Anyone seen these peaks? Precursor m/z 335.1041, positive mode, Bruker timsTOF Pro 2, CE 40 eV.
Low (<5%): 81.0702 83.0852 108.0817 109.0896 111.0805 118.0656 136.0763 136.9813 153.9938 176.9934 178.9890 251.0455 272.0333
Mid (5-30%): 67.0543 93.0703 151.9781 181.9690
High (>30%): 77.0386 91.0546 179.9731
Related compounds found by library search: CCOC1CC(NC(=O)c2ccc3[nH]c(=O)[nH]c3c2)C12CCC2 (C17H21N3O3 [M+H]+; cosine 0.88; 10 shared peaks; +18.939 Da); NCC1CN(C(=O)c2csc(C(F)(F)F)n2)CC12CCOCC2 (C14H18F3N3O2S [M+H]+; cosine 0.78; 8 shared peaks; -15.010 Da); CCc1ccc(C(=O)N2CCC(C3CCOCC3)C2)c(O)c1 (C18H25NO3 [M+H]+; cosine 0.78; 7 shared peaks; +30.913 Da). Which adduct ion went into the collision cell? [M+H]+. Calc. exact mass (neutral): 334.0963. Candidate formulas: C10H23ClN2O6S (+0.9 ppm), C14H17F3N2O2S (+1.6 ppm), C12H14N8O2S (+2.3 ppm); 90 CHNOPSFCl formulas within 10 ppm. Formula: C14H17F3N2O2S. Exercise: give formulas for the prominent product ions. 179.9731 C5HF3NOS+, 91.0546 C7H7+, 77.0386 C6H5+. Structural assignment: CCOC1CC(NC(=O)c2ncsc2C(F)(F)F)C12CCC2. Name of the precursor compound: N-{3-ethoxyspiro[3.3]heptan-1-yl}-5-(trifluoromethyl)-1,3-thiazole-4-carboxamide.
